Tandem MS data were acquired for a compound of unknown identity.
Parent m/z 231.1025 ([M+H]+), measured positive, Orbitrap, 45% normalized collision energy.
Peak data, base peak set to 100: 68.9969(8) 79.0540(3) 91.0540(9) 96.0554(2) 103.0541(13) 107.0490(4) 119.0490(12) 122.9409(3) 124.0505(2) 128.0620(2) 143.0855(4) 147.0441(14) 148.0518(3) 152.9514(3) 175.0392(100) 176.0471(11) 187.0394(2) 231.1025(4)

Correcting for [M+H]+, the parent compound comes out at 231.1025 - 1.0073 = 230.0952 Da.
Searched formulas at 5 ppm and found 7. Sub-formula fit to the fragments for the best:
C7H14N6OS +1.1 ppm, 75%
C6H16ClFN4O2 +2.8 ppm, 59%
C5H16FN4O3P +3.6 ppm, 83%
C14H14O3 +4.0 ppm, 95%
C12H16F2S +5.0 ppm, 71%
Formula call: C14H14O3 | +4.0 ppm | RDBE 8
Key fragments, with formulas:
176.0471 C10H8O3+, loss of C4H7
175.0392 C10H7O3+, loss of butene (C4H8)
147.0441 C9H7O2+, loss of C5H8O
119.0490 C8H7O+, loss of C6H8O2
103.0541 C8H7+, loss of C6H8O3
91.0540 C7H7+, loss of C7H8O3; benzyl/tropylium
Bond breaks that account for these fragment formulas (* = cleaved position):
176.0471 *Cc1cc2ccc(=O)oc2cc1O
175.0392 *Cc1cc2ccc(=O)oc2cc1O
147.0441 *c1cc2ccc(=O)oc2cc1*
Where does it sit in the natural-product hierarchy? Shikimates and Phenylpropanoids / Coumarins / Simple coumarins
What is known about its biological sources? Angelica gigas, Brosimum rubescens, Citrus sulcata and others
Conclusion: Demethylsuberosin, C14H14O3, CC(C)=CCc1cc2ccc(=O)oc2cc1O.
